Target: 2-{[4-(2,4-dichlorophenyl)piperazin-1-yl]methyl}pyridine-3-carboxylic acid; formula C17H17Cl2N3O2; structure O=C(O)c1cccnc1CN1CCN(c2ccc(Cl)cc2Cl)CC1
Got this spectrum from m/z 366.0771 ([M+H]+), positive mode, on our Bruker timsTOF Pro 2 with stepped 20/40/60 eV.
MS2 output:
92.0500 / 0.03
108.0448 / 0.02
135.0924 / 0.04
136.0400 / 0.07
152.0272 / 0.03
153.0345 / 0.04
161.0720 / 0.03
166.0299 / 0.02
171.9721 / 0.12
179.0822 / 0.05
188.0034 / 0.18
200.0037 / 0.10
228.0221 / 0.10
243.0460 / 0.11
322.0879 / 0.05
366.0777 / 1.00
Ion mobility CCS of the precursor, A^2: 185.6
